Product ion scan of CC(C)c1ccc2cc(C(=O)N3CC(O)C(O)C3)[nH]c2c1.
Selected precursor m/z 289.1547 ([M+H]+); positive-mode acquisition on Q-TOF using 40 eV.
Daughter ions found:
mz,intensity,formula
104.0724,145,C4H10NO2+
130.0514,798,C5H8NO3+
131.0866,201,
143.0745,546,C10H9N+
158.0921,92,
158.0970,354,C11H12N+
186.0928,999,C12H12NO+
